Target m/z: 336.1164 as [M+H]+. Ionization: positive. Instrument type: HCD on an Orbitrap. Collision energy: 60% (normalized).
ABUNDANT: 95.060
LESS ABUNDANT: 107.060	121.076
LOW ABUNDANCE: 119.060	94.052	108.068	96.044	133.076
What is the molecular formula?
C16H18FN3O2S
What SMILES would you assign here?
Cc1cc(S(=O)(=O)N2CCN(c3ccccn3)CC2)ccc1F
